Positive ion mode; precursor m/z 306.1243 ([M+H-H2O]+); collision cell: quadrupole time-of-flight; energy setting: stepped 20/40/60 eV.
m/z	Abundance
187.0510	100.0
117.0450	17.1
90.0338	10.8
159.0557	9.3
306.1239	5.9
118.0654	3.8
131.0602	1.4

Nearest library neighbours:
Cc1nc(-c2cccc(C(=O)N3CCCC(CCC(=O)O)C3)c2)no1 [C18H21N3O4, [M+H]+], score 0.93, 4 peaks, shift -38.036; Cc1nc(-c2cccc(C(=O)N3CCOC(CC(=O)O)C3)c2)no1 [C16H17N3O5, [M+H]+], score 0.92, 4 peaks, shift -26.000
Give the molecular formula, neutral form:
C18H17N3O3
Determine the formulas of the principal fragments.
187.0510 C10H7N2O2+; 159.0557 C9H7N2O+; 118.0654 C8H8N+; 117.0450 C7H5N2+; 90.0338 C6H4N+
Structure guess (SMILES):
Cc1nc(-c2cccc(C(=O)NCc3ccccc3CO)c2)no1
